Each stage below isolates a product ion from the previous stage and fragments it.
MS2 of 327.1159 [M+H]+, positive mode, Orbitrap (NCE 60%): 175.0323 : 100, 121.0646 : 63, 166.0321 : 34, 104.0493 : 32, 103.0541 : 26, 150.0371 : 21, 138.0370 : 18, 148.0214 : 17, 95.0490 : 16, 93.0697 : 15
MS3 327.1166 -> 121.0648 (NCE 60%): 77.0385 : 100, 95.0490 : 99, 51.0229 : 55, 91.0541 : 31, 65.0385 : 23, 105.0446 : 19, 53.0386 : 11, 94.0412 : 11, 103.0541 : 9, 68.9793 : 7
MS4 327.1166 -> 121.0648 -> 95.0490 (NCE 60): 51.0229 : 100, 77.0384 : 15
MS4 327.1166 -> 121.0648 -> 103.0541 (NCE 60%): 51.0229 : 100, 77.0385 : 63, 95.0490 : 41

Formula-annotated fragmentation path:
C18H19N2O2S+ -(C10H10N2OS)-> C8H9O+ -(C2H2)-> C6H7O+
C18H19N2O2S+ -(C10H10N2OS)-> C8H9O+ -(H2O)-> C8H7+
Which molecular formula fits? C18H18N2O2S. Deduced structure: COCCc1ccc(Oc2ncnc3sc4c(c23)CCC4)cc1.
